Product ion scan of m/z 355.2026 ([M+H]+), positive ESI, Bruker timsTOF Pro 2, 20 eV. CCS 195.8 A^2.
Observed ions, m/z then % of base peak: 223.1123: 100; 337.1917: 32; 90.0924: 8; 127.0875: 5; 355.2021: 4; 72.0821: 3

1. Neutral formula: C21H26N2O3
2. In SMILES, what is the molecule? CC1Cc2cc(-c3ccc(CNC(=O)NCC(C)(C)O)cc3)ccc2O1
